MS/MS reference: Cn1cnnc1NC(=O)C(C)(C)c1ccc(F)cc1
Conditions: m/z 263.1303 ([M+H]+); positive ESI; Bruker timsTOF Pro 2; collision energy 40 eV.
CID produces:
strong (>30%): 109.0449 [C7H6F+] 137.0765 [C9H10F+]
medium (5-30%): 99.0666 [C3H7N4+]
weak (<5%): 97.0449 [C6H6F+]
Ion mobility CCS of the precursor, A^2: 157.4
